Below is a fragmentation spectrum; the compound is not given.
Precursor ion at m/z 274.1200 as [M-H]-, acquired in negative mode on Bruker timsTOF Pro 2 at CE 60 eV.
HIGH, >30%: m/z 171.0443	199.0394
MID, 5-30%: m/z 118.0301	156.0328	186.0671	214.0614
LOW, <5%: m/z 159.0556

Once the [M-H]- adduct is accounted for, M = 274.1200 + 1.0073 = 275.1273 Da.
Of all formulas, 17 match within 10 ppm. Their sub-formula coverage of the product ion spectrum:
C14H17N3O3 +1.0 ppm, 100%
C9H18ClN7O +4.1 ppm, 88%
C8H18N7O2P +4.8 ppm, 100%
Equal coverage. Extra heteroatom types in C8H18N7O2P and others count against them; C14H17N3O3 stands (+1.0 ppm, RDBE 8).
Major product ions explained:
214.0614 C11H8N3O2-, loss of C3H8O
186.0671 C10H8N3O-, loss of C4H8O2
Result: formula C14H17N3O3, SMILES COCC(=O)Nc1cc(-c2cccc(OC)c2)nn1C
